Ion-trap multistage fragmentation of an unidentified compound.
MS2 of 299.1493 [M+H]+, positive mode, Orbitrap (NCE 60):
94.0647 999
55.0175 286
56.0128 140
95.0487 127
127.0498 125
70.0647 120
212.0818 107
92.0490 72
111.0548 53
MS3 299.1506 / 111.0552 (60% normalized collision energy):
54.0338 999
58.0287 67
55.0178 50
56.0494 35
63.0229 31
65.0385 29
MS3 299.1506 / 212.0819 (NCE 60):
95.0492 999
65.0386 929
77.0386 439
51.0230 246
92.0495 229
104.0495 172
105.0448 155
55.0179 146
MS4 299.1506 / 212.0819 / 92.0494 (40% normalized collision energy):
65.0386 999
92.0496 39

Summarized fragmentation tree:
C16H19N4O2+, minus C11H12N2O gives C5H7N2O+
C16H19N4O2+, minus C4H9NO gives C12H10N3O+, minus C6H4N2O gives C6H6N+
Q: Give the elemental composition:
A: C16H18N4O2
Q: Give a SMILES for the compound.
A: O=C(Cc1noc(C2CC23CCNC3)n1)Nc1ccccc1
